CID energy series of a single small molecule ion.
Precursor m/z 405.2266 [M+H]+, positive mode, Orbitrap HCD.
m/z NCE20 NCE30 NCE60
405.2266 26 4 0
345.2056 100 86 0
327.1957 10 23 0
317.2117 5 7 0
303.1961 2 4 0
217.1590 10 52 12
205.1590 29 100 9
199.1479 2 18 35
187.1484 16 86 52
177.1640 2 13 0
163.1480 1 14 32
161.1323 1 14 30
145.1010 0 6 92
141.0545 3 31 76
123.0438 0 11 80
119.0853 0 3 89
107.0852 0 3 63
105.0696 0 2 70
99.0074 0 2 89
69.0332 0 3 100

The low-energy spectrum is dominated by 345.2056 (C21H29O4+), the high-energy spectrum by 69.0332 (C4H5O+).
Which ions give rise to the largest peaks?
345.2056 C21H29O4+; 327.1957 C21H27O3+; 217.1590 C15H21O+; 205.1590 C14H21O+; 199.1479 C15H19+; 187.1484 C14H19+; 177.1640 C13H21+; 163.1480 C12H19+
Suggest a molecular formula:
C23H32O6
Superclass/class:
Naphthopyrans
Structure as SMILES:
CC(=O)OC1CC(=O)C2(C)C3CC4=C(OC(C)CC4=O)OC3(C)CCC2C1(C)C
